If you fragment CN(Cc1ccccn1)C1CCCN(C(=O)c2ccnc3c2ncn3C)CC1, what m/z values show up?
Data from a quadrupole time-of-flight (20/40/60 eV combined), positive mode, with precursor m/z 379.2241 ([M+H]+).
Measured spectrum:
strong (>30%): 132.0560 160.0515 257.1406 379.2247
weak (<5%): 105.0450 123.0924 150.0672 178.0626 189.0780
CCS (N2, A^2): 185.6
